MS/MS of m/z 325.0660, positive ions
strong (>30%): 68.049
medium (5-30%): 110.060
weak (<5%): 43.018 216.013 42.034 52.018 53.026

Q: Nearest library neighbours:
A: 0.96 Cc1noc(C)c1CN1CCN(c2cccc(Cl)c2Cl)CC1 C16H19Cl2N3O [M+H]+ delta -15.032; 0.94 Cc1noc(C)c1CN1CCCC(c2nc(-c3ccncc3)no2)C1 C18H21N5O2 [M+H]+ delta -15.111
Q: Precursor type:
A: [M+H]+
Q: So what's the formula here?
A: C13H17BrN4O
Q: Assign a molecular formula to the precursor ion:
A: C13H18BrN4O+
Q: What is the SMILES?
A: Cc1noc(C)c1CN1CC(Cn2cc(Br)cn2)C1
Q: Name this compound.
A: 4-({3-[(4-bromo-1H-pyrazol-1-yl)methyl]azetidin-1-yl}methyl)-3,5-dimethyl-1,2-oxazole
Q: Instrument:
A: Orbitrap ID-X
Q: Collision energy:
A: NCE 60%
